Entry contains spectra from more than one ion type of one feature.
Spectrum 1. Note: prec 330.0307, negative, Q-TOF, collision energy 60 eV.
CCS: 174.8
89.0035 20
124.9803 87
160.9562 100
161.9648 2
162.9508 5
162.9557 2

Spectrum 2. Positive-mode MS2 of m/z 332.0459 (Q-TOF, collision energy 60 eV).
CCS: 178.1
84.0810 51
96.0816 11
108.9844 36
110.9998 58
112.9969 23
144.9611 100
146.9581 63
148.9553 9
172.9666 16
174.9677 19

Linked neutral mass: 331.0380 from 330.0307 as [M-H]-; 331.0386 from 332.0459 as [M+H]+
{"formula": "C14H15Cl2NO4", "fragments": "from the [M-H]- precursor, 160.9562 C6H3Cl2O-, 124.9803 C6H2ClO-, 89.0035 C6HO-", "smiles": "O=C(O)C1CCCCN1C(=O)COc1cc(Cl)cc(Cl)c1"}
